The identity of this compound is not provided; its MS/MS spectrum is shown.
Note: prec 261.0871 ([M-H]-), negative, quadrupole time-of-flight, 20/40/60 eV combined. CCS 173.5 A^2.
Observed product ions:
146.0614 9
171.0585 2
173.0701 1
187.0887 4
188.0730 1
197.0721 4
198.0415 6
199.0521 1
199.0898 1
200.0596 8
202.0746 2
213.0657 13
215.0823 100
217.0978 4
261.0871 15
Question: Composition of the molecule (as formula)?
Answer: C13H14N2O4
Question: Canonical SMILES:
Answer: CN(CC(=O)O)C(=O)c1ccc2c(c1)CCC(=O)N2
Question: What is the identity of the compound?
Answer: 2-[N-methyl-1-(2-oxo-1,2,3,4-tetrahydroquinolin-6-yl)formamido]acetic acid
